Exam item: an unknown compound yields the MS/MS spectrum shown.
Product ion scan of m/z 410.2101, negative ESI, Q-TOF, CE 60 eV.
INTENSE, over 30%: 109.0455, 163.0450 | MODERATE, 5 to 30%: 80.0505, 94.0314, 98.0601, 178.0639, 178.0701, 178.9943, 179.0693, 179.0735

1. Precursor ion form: [M+HCOO]-
2. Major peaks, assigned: 163.0450 C9H6FNO-; 109.0455 C7H6F-; 98.0601 C5H8NO-; 80.0505 C5H6N-
3. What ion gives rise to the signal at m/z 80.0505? C5H6N-
4. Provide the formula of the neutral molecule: C19H28FN3O3
5. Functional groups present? amide, alcohol, urea, benzene ring, piperidine, aryl fluoride
6. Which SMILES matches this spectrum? c1cc(C)c(F)cc1C(C)NC(=O)N1CCCC(O)(CC(=O)N(C)C)C1
7. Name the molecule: 3-[(dimethylcarbamoyl)methyl]-N-[(1R)-1-(3-fluoro-4-methylphenyl)ethyl]-3-hydroxypiperidine-1-carboxamide
